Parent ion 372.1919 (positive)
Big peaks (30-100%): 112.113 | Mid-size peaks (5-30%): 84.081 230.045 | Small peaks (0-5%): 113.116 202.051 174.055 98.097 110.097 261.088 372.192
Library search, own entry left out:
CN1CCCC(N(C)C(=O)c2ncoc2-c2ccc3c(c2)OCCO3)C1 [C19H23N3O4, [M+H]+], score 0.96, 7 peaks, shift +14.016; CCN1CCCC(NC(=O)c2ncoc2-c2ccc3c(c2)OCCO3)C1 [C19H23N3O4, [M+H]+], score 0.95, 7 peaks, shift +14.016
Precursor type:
[M+H]+
From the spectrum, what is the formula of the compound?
C20H25N3O4
Annotate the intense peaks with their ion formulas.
230.045 C12H8NO4+, 112.113 C7H14N+, 84.081 C5H10N+
Does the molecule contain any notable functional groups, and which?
amide, tertiary amine, benzene ring, pyrrolidine
Molecular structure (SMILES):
CCN1CCCC1CN(C)C(=O)c1ncoc1-c1ccc2c(c1)OCCO2
Instrument:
Bruker timsTOF Pro 2
Collision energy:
40 eV
CCS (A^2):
186.3
